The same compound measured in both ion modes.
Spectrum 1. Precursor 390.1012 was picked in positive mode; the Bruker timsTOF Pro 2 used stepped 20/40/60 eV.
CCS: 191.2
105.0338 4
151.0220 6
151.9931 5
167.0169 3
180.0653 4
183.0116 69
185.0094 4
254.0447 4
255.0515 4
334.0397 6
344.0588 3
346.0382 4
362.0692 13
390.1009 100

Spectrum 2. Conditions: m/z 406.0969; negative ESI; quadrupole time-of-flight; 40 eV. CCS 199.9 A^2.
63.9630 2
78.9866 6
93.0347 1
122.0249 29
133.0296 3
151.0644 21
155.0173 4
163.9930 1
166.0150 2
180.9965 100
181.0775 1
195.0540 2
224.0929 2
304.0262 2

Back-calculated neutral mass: 407.1045 from 390.1012 as [M+H-H2O]+, 407.1042 from 406.0969 as [M-H]-.
{"formula": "C19H21NO7S", "fragments": "from the [M+H-H2O]+ precursor, 362.0692 C17H16NO6S+; 346.0382 C16H12NO6S+; 334.0397 C15H12NO6S+; 183.0116 C8H7O3S+; 151.9931 C7H4O2S+", "smiles": "CCOc1cc(NC(=O)c2ccccc2S(C)(=O)=O)c(C(=O)O)cc1OCC"}
